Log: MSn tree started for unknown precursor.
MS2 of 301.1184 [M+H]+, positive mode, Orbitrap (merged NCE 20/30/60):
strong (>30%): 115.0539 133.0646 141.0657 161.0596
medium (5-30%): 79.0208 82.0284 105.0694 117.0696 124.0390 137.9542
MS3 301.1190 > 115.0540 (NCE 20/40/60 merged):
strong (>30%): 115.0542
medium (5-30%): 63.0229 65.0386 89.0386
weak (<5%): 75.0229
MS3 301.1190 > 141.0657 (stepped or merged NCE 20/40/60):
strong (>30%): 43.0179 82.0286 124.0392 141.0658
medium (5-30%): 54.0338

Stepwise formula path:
C16H17N2O4+ -(C7H10N2O4)-> C9H7+
C16H17N2O4+ -(C10H8O2)-> C6H9N2O2+
Formula	C16H16N2O4
Smiles	Cc1noc(C)c1C(=O)NC1(C(=O)O)CCc2ccccc21
